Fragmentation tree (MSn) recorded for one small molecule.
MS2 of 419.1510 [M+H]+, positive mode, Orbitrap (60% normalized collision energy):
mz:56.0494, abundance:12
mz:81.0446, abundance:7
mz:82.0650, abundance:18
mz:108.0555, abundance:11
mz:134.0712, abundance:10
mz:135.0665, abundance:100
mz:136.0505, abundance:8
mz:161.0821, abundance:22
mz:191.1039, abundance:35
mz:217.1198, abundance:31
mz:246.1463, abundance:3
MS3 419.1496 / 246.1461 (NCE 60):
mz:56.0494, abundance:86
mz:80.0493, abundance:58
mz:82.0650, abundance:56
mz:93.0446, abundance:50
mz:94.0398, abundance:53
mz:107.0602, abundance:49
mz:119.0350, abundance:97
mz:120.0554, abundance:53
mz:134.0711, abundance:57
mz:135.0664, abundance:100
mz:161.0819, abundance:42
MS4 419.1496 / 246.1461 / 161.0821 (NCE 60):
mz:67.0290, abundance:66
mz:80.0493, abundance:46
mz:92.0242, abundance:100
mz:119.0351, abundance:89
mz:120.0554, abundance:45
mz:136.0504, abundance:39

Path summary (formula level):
C18H21ClFN8O+, minus C7H5ClFNO gives C11H16N7+
formula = C18H20ClFN8O
smiles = CCn1nnc2c(N3CCN(CC(=O)Nc4ccc(F)c(Cl)c4)CC3)ncnc21
